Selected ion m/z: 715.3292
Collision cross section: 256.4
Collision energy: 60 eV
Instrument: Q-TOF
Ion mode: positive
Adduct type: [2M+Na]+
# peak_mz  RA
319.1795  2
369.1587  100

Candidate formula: C19H23FN2O3. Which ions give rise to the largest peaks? 369.1587 C19H23FN2NaO3+. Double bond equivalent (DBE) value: 9.
